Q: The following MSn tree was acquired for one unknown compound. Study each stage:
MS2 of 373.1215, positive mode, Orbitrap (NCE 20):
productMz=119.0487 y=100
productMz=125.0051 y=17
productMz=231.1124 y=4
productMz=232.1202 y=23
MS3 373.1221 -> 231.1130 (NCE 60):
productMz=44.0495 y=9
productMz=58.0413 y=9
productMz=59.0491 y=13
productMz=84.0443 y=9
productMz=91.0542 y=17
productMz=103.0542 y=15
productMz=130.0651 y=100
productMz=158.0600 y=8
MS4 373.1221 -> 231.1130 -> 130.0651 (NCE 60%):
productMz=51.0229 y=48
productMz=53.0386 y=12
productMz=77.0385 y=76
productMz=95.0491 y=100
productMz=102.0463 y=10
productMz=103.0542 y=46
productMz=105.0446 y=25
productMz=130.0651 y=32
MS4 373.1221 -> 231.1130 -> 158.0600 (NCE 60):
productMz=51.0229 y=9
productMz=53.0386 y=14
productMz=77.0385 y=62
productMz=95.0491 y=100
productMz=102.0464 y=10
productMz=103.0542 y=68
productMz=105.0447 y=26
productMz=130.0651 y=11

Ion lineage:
C19H21N2O4S+ -(C6H6O2S)-> C13H15N2O2+ -(C4H7NO2)-> C9H8N+
C19H21N2O4S+ -(C6H6O2S)-> C13H15N2O2+ -(C3H7NO)-> C10H8NO+
1. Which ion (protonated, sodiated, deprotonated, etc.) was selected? [M+H]+
2. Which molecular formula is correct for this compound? C19H20N2O4S
3. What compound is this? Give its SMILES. COCCNc1oc(-c2ccccc2C)nc1S(=O)(=O)c1ccccc1
